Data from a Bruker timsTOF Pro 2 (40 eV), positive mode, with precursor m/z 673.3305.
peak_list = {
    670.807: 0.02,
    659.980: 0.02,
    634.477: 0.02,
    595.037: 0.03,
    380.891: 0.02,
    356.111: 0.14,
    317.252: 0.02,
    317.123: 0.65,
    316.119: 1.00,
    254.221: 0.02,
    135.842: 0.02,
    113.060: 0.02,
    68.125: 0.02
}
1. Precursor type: [2M+Na]+
2. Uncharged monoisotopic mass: 325.1712
3. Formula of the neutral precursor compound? C17H27NO3S
4. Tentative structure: CCCS(=O)(=O)C(C)C(=O)NCC(C)(C)c1ccccc1C
